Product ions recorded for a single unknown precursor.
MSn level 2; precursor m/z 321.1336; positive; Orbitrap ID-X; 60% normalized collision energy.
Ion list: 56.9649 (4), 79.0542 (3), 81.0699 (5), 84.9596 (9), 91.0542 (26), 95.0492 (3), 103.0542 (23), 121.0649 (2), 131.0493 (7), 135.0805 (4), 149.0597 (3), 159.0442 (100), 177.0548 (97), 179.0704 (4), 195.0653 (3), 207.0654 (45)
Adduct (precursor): [M+H]+. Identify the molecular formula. C17H20O6. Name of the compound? mycophenolic acid. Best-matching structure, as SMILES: COc1c(C)c2c(c(O)c1CC=C(C)CCC(=O)O)C(=O)OC2. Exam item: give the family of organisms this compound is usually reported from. Trichocomaceae.
